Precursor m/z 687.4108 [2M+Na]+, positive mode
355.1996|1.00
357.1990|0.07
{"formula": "C19H28N2O3", "precursor_ion": "C38H56N4NaO6+", "fragments": "355.1996 C19H28N2NaO3+", "instrument": "Bruker timsTOF Pro 2", "collision_energy": "40 eV", "ccs": "263.0"}
